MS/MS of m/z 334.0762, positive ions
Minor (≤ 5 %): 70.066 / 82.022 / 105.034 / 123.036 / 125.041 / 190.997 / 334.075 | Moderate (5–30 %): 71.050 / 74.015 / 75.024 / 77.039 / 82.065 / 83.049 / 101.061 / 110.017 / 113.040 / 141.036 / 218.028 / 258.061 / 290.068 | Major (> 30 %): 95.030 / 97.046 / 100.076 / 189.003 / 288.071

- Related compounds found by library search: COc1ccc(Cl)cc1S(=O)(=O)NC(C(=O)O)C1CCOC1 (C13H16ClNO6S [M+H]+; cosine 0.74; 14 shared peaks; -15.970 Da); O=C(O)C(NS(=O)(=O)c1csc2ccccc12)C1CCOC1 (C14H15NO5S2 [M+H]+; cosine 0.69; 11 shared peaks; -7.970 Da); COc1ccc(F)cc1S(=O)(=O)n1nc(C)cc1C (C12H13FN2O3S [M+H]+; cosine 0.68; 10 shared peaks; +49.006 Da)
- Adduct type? [M+H]+
- Monoisotopic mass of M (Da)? 333.0682
- Best-fit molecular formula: C13H16FNO6S
- Major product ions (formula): 288.071 C12H15FNO4S+, 189.003 C7H6FO3S+, 100.076 C5H10NO+, 97.046 C6H6F+, 95.030 C6H4F+
- Deduced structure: COc1ccc(F)cc1S(=O)(=O)NC(C(=O)O)C1CCOC1
- Instrument: Bruker timsTOF Pro 2
- Energy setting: stepped 20/40/60 eV
- Collision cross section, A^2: 163.9
